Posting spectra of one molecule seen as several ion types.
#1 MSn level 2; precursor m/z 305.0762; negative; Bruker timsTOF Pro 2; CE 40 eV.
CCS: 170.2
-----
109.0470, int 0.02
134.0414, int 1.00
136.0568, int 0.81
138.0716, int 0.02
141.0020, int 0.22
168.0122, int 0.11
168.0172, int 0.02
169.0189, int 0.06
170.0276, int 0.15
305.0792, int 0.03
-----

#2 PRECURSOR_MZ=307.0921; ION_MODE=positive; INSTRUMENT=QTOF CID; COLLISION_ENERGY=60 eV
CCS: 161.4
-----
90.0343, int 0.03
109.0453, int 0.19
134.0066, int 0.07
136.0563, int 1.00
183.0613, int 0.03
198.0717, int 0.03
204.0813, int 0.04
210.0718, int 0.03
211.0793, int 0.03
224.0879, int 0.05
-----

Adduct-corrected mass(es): 306.0835 from 305.0762 as [M-H]-, 306.0848 from 307.0921 as [M+H]+.
Formula: C15H15FN2O2S
Fragments: from the [M-H]- precursor, 170.0276 C7H8NO2S-, 168.0122 C7H6NO2S-, 141.0020 C6H5O2S-, 136.0568 C8H7FN-, 134.0414 C8H5FN-
Smiles: NS(=O)(=O)c1ccccc1CN1CCc2c(F)cccc21
